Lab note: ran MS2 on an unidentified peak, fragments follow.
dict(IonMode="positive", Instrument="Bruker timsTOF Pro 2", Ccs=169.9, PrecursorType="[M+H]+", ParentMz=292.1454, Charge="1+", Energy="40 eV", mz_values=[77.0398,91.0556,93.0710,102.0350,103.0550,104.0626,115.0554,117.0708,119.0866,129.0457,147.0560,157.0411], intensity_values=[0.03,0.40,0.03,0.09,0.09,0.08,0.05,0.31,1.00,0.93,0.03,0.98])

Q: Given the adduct [M+H]+, what is the neutral mass? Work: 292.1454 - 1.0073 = 291.1381 Da.
Mass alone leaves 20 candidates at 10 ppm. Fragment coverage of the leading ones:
C15H18FN3O2 -0.6 ppm, 100%
C18H17N3O +3.3 ppm, 100%
C8H15F2N9O +4.7 ppm, 74%
C15H21N3OS -8.3 ppm, 100%
C11H14FN9 +8.6 ppm, 76%
Tied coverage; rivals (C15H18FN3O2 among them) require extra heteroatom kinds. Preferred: C18H17N3O, +3.3 ppm, RDBE 12.
Key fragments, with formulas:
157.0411 C9H5N2O+, loss of C9H13N
129.0457 C8H5N2+, loss of C10H13NO
119.0866 C9H11+, loss of C9H7N3O
117.0708 C9H9+, loss of C9H9N3O
115.0554 C9H7+, loss of C9H11N3O
104.0626 C8H8+, loss of C10H10N3O
103.0550 C8H7+, loss of C10H11N3O
93.0710 C7H9+, loss of C11H9N3O
91.0556 C7H7+, loss of C11H11N3O; benzyl/tropylium
Fragmentation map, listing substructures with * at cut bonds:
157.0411 *C(=O)c1ccc2nccnc2c1
129.0457 *c1ccc2nccnc2c1
119.0866 *CCc1ccc(C)cc1
117.0708 *CCc1ccc(C)cc1
What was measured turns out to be Cc1ccc(CCNC(=O)c2ccc3nccnc3c2)cc1, i.e. C18H17N3O.
